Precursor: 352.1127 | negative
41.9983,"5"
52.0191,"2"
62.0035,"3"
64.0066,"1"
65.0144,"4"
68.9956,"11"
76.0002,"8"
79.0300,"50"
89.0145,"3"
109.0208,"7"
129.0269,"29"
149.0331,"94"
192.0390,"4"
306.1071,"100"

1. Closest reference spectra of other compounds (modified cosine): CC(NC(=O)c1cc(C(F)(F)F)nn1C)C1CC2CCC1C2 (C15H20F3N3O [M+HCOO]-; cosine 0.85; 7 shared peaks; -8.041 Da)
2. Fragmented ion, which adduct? [M+HCOO]-
3. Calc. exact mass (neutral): 307.1144
4. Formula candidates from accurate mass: C12H16F3N3O3 (+0.4 ppm), C16H19FNO2P (+2.5 ppm), C15H15F2N3O2 (+4.1 ppm); 18 CHNOPSFCl formulas within 5 ppm
5. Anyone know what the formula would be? C12H16F3N3O3
6. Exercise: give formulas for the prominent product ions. 306.1071 C12H15F3N3O3-; 149.0331 C5H4F3N2-; 129.0269 C5H3F2N2-; 79.0300 C4H3N2-; 68.9956 CF3-
7. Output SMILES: Cc1c(C(=O)NC2(CCO)CCOC2)n[nH]c1C(F)(F)F
8. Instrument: Orbitrap ID-X, MSn scans merged into one pseudo-MS2
9. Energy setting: stepped or merged NCE 15/20/40/60
